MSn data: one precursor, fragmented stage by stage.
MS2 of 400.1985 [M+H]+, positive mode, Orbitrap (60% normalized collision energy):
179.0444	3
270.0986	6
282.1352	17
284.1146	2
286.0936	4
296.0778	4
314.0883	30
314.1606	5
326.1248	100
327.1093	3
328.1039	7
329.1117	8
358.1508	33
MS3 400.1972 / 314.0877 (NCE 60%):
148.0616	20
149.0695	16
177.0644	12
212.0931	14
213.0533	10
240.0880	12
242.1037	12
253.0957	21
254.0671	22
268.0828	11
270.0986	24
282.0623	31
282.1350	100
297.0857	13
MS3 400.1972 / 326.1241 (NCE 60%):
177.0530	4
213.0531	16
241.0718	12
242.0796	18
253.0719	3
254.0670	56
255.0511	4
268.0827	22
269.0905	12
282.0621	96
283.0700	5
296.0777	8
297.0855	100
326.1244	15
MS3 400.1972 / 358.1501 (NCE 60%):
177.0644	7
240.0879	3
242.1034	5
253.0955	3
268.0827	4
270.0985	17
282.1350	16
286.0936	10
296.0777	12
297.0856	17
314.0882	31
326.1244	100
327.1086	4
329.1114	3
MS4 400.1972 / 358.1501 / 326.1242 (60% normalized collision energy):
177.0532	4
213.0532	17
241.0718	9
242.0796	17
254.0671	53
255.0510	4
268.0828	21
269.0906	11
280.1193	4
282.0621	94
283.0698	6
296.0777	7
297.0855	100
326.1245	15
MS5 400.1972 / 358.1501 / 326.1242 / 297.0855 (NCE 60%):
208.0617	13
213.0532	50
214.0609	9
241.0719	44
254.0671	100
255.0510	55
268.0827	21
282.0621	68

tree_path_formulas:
C20H26N5O4+, minus C6H14 gives C14H12N5O4+
C20H26N5O4+, minus C4H10O gives C16H16N5O3+
C20H26N5O4+, minus C3H6 gives C17H20N5O4+, minus CH4O gives C16H16N5O3+, minus C2H5 gives C14H11N5O3+
FORMULA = C20H25N5O4
SMILES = CCC1C(=O)N(C)c2cnc(Nc3ccc(C(=O)O)cc3OC)nc2N1C(C)C
